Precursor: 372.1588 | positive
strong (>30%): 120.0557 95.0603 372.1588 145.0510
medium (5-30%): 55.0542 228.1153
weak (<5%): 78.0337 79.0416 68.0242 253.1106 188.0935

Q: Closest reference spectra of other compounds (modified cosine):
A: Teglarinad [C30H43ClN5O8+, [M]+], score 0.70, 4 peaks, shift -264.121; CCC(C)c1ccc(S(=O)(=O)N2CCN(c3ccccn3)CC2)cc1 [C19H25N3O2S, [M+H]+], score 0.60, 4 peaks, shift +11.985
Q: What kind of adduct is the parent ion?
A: [M+H]+
Q: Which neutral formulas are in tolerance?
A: C19H22ClN5O (+0.6 ppm), C22H23F2NS (-1.1 ppm), C10H23F5N5O2P (+1.5 ppm); 42 CHNOPSFCl formulas within 5 ppm
Q: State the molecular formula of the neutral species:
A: C19H22ClN5O
Q: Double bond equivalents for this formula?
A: 11
Q: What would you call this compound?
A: 1-[6-(4-chlorophenoxy)hexyl]-2-cyano-3-pyridin-4-ylguanidine
Q: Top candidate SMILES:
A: C(CCCN=C(NC#N)Nc1ccncc1)CCOc1ccc(Cl)cc1
Q: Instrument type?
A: Orbitrap ID-X
Q: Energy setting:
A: stepped or merged NCE 15/20/30/60
